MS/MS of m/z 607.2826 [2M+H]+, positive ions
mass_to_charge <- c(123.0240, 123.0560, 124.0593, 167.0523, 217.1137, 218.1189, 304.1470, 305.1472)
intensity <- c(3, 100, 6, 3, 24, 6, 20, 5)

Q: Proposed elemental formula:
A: C16H18FN3O2
Q: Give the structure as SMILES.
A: Cc1c(C(=O)N2CCOC(c3ccc(F)cc3)C2)cnn1C
Q: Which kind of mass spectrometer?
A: Bruker timsTOF Pro 2
Q: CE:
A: 60 eV
Q: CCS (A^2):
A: 249.6
